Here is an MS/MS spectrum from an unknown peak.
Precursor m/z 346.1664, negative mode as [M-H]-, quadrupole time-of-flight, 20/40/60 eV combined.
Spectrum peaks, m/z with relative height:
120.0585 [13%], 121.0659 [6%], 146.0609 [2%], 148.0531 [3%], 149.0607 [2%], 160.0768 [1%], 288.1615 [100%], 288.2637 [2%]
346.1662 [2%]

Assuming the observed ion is [M-H]-, M is 346.1664 + 1.0073 = 347.1737 Da.
Taking C19H25NO5 from the 41 candidates at 10 ppm (+1.2 ppm error, RDBE 8).
Fragment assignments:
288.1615 C17H22NO3-, loss of C2H2O2
121.0659 C8H9O-, loss of C11H15NO4
120.0585 C8H8O-, loss of C11H16NO4
Our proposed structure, Cc1cc(C(=O)N2CCOC3CCCCC32)cc(C)c1OCC(=O)O, matches the formula C19H25NO5.
